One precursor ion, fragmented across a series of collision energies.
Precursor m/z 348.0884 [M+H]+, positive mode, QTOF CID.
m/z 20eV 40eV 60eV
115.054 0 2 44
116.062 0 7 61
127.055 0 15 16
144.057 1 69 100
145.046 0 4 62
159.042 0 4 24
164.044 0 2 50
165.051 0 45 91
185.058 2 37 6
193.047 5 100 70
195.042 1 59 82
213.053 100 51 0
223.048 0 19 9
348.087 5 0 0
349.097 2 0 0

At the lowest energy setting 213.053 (C11H8F3O+) is the base peak; at the highest, 144.057 (C10H8O+) is.
1. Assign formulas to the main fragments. 213.053 C11H8F3O+; 195.042 C11H6F3+; 185.058 C10H8F3+; 165.051 C10H7F2+; 164.044 C10H6F2+; 159.042 C8H6F3+; 144.057 C10H8O+; 127.055 C10H7+
2. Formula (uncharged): C15H16F3NO3S
3. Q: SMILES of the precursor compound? O=C(NC1CCS(=O)(=O)C1)C1CC1c1cccc(C(F)(F)F)c1
4. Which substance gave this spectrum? N-(1,1-dioxo-1lambda6-thiolan-3-yl)-2-[3-(trifluoromethyl)phenyl]cyclopropane-1-carboxamide
